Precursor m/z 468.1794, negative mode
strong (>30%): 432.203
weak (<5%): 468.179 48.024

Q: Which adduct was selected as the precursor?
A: [M+Cl]-
Q: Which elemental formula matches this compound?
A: C24H27N5O3
Q: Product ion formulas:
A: 432.203 C24H26N5O3-
Q: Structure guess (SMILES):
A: O=C(CCCCCCNC(=O)c1cnc(N(c2ccccc2)c2ccccc2)nc1)NO
Q: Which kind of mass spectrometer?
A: Orbitrap ID-X
Q: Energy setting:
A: NCE 15
